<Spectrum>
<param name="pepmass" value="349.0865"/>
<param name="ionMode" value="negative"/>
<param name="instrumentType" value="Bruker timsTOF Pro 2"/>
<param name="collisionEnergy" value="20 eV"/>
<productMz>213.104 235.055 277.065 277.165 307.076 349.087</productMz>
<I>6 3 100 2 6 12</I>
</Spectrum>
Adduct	[M-H]-
Candidate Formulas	C16H18N2O5S (+0.4 ppm), C13H19FN2O6S (-2.9 ppm), C12H25F2O3PS2 (-3.7 ppm), C13H17ClF2N4O3 (-5.6 ppm), C10H16F2N8S2 (+8.7 ppm); 113 CHNOPSFCl formulas within 10 ppm
Formula	C16H18N2O5S
Fragments	307.076 C14H15N2O4S-; 277.065 C13H13N2O3S-
Neutral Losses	C2H2O (ketene) to 307.076
Smiles	CC(=O)Nc1ccc(S(=O)(=O)N(C)CCC(=O)O)c2ccccc12
